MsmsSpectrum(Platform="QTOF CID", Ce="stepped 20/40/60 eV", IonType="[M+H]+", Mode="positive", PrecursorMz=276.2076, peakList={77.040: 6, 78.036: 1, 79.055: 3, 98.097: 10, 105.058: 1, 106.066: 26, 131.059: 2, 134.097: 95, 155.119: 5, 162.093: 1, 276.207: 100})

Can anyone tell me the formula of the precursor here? C16H26N3O+
Determine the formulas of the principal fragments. 134.097 C9H12N+, 106.066 C7H8N+, 98.097 C6H12N+
Looking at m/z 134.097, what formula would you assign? C9H12N+
Molecular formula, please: C16H25N3O
Double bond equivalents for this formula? 6
Canonical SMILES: CCN(CC(=O)NC1CCCN(C)C1)c1ccccc1
